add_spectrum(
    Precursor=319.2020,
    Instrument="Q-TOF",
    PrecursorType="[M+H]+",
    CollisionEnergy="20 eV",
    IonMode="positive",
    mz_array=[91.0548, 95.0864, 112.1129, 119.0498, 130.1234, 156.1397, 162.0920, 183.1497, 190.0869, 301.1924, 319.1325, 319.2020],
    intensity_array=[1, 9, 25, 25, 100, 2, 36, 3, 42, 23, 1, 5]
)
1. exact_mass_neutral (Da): 318.1943
2. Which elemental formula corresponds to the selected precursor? C18H27N2O3+
3. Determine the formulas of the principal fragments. 190.0869 C11H12NO2+; 162.0920 C10H12NO+; 130.1234 C7H16NO+; 119.0498 C8H7O+; 112.1129 C7H14N+
4. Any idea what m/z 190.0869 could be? C11H12NO2+
5. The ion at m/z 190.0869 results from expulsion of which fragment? C7H15NO
6. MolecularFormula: C18H26N2O3
7. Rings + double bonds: 7
8. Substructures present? amide; alcohol; benzene ring
9. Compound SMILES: Cc1cccc(C(=O)NC(C)C(=O)NCC2CCCCC2O)c1
